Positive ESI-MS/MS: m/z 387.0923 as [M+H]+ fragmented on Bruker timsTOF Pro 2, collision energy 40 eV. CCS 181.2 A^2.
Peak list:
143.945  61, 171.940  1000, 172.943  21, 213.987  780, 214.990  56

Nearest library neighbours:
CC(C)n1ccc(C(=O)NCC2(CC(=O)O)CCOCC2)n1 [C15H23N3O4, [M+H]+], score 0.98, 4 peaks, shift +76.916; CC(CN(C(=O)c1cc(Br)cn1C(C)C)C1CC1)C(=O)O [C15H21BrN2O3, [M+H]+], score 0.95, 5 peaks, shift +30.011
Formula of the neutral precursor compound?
C16H23BrN2O4
Calculated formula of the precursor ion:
C16H24BrN2O4+
For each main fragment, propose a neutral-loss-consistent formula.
213.987 C8H9BrNO+, 171.940 C5H3BrNO+, 143.945 C4H3BrN+
Identify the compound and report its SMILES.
CC(C)n1cc(Br)cc1C(=O)N(CCC(=O)O)C1CCOCC1
